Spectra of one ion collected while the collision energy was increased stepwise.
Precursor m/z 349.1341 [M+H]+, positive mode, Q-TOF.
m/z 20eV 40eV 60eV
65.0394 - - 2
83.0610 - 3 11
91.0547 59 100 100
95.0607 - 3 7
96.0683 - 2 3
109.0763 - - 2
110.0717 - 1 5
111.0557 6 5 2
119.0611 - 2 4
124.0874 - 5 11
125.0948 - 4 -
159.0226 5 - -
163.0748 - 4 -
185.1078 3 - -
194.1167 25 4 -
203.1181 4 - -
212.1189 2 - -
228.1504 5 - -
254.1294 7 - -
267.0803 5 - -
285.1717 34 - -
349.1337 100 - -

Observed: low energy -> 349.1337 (C16H21N4O3S+) base peak; high energy -> 91.0547 (C7H7+) base peak.
Fragments: 124.0874 C6H10N3+, 91.0547 C7H7+, 83.0610 C4H7N2+
Formula: C16H20N4O3S
Smiles: CN1C(=O)CC(NS(=O)(=O)Cc2ccccc2)C1c1ccnn1C
